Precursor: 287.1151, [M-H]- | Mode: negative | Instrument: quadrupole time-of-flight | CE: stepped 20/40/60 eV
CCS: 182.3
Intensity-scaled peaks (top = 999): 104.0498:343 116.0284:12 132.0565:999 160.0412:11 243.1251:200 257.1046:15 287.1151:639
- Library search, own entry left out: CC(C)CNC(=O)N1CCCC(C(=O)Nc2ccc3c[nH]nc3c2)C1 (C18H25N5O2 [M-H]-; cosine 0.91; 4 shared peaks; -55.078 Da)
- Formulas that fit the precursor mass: C14H16N4O3 (+0.5 ppm), C11H23ClF2N2S (-5.1 ppm), C11H22F2O4S (+5.9 ppm), C12H13FN8 (-8.1 ppm); 30 CHNOPSFCl formulas within 10 ppm
- What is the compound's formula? C14H16N4O3
- Fragmentation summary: 243.1251 C13H15N4O-; 132.0565 C7H6N3-
- From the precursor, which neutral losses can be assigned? CO2 (carbon dioxide) to 243.1251
- Which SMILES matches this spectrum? Cc1nn2cccnc2c1C(=O)N1CCC(C)(C(=O)O)C1
